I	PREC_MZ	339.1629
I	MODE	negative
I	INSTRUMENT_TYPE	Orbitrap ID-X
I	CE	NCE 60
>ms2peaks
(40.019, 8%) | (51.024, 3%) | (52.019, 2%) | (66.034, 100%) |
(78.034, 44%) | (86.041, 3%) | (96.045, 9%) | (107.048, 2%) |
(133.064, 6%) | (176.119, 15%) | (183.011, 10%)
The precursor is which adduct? [M-H]-
Q: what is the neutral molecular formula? C16H22F2N4O2
2D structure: O=C(Nc1ccc(N2CCCCC2)nc1)N1CCOCC(F)(F)C1
